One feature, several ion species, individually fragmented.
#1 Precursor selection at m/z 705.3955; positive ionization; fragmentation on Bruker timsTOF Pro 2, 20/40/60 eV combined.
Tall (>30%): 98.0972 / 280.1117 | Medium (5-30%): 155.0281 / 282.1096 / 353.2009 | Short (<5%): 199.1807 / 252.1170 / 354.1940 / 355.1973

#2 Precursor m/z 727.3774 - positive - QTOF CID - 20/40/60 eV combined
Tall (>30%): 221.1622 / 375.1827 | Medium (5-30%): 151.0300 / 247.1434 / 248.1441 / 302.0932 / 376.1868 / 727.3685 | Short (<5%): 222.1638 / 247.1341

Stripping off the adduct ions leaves 352.1941 from 705.3955 as [2M+H]+, 352.1941 from 727.3774 as [2M+Na]+.
FORMULA	C17H28N4O2S
FRAGMENTS	from the [2M+Na]+ precursor, 375.1827 C17H28N4NaO2S+; 302.0932 C13H17N3NaO2S+; 221.1622 C11H22N2NaO+; 151.0300 C5H8N2NaS+
SMILES	CCN(CC)C(=O)C1(NC(=O)Nc2nc(C)c(C)s2)CCCCC1
